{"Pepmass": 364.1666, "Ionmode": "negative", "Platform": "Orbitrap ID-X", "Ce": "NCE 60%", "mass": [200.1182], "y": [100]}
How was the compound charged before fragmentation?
[M+HCOO]-
Which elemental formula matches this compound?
C20H21N3O
Parent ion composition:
C21H22N3O3-
Substructures:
amide, benzene ring, piperidine, imidazole
Can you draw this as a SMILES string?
O=C(Cc1ccccc1)N1CCC(c2nc3ccccc3[nH]2)CC1
